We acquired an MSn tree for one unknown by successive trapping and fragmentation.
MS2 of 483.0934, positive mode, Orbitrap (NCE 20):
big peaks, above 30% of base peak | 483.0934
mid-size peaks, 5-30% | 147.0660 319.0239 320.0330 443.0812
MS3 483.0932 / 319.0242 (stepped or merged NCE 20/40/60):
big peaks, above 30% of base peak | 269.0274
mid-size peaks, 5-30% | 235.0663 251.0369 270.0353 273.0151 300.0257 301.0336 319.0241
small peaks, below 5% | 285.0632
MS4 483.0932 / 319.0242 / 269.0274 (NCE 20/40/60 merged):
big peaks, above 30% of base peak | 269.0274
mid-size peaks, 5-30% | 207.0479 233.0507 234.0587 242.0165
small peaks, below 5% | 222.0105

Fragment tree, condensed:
C23H15ClF3N6O+, minus C7H8N4O gives C16H7ClF3N2+, minus CF2 gives C15H7ClFN2+
Question: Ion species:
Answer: [M+H]+
Question: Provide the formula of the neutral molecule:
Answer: C23H14ClF3N6O
Question: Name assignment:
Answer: Seletalisib
Question: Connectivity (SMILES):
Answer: [O-][n+]1cccc(-c2nc3c(Cl)cccc3cc2C(Nc2ncnc3cccnc23)C(F)(F)F)c1
